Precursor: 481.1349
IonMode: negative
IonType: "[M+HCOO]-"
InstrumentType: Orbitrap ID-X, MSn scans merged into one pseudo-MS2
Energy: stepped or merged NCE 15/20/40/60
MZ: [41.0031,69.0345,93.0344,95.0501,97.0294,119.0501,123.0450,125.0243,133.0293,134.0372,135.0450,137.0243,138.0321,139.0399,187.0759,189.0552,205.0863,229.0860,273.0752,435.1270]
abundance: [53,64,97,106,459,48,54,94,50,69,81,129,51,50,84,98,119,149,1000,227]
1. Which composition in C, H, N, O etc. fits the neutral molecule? C21H24O10
2. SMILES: OCC1OC(Oc2cc(O)c3c(c2)OC(c2ccc(O)cc2)C(O)C3)C(O)C(O)C1O
3. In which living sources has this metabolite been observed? Wisteria floribunda
